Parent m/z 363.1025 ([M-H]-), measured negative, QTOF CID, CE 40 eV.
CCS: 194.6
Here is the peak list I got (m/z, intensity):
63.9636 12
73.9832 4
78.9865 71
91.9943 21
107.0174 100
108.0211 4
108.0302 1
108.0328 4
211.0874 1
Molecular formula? C17H20N2O5S
Groups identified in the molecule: amide, sulfone, methoxy, benzene ring, pyridine
2D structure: c1cc(NC(=O)C(C)S(C)(=O)=O)cnc1Oc1ccc(C)cc1OC
